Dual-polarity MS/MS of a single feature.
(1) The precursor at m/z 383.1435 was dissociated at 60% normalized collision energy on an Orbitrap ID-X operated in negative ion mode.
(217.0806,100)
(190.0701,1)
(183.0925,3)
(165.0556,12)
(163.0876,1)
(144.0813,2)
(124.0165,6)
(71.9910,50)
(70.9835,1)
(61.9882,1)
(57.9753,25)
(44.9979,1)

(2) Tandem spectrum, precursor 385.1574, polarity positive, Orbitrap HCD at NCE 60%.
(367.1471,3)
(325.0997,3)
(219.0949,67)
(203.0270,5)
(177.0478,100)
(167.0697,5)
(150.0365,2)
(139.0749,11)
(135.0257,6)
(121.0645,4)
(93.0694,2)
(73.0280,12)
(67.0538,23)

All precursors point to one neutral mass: 384.1508 from 383.1435 as [M-H]-, 384.1501 from 385.1574 as [M+H]+.
Question: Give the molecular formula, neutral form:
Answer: C21H24N2O3S
Question: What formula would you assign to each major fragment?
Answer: from the [M-H]- precursor, 217.0806 C12H13N2S-; 165.0556 C9H9O3-
Question: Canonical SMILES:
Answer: CC(C)c1ccc(-c2csc(NC(=O)C3C4CCC(C4)C3C(=O)O)n2)cc1
Question: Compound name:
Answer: 3-({[4-(4-isopropylphenyl)-1,3-thiazol-2-yl]amino}carbonyl)bicyclo[2.2.1]heptane-2-carboxylic acid
